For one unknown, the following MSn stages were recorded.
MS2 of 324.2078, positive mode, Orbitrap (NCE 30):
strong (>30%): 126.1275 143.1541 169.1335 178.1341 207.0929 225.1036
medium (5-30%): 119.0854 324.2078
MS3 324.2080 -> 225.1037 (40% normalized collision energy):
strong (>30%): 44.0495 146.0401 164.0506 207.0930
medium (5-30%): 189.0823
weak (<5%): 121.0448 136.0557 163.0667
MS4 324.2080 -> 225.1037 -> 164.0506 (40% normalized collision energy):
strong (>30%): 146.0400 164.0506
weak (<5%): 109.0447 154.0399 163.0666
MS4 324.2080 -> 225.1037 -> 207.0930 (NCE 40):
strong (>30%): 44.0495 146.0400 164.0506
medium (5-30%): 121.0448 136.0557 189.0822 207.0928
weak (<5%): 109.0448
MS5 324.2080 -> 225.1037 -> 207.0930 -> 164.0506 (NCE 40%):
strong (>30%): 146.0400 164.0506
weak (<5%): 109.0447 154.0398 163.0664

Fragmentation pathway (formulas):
C17H27FN3O2+ -(C6H13N)-> C11H14FN2O2+ -(C2H7NO)-> C9H7FNO+
C17H27FN3O2+ -(C6H13N)-> C11H14FN2O2+ -(H2O)-> C11H12FN2O+ -(C2H5N)-> C9H7FNO+
Q: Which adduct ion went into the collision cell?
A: [M+H]+
Q: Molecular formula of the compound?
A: C17H26FN3O2
Q: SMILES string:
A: C1(N(C)CCNC(=O)NCC(O)c2cccc(F)c2)CCCC1
